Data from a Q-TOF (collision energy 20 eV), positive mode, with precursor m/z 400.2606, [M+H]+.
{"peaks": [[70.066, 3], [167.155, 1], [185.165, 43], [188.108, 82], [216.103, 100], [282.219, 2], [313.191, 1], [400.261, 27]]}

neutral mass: 399.2522
formula: C23H33N3O3
fragments: 216.103 C13H14NO2+; 188.108 C12H14NO+; 185.165 C10H21N2O+; 70.066 C4H8N+
diagnostic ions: 70.066 = pyrrolinium (proline/pyrrolidine immonium)
smiles: C(NC(=O)CCC)C1CCCN(C(=O)C2CCCN2C(=O)Cc2ccccc2)C1
